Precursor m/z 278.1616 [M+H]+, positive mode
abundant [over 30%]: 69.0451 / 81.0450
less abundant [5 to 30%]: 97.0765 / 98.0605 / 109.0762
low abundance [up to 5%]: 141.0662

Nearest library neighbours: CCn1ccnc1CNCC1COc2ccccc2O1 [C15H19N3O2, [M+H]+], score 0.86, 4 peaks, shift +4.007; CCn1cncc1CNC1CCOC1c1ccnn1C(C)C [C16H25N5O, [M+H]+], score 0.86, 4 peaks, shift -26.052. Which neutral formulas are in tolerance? C13H19N5O2 (+1.6 ppm), C13H27NOS2 (+3.3 ppm), C8H20ClN9 (+4.7 ppm), C8H19F4N5O (+6.3 ppm), C12H23NO6 (+6.4 ppm); 8 CHNOPSFCl formulas within 10 ppm. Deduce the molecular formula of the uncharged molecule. C13H19N5O2. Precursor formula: C13H20N5O2+. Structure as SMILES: c1(C2COCCN2Cc2ccnn2CC)nc(C)no1. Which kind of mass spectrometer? Bruker timsTOF Pro 2. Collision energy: 60 eV. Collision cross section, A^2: 160.7.
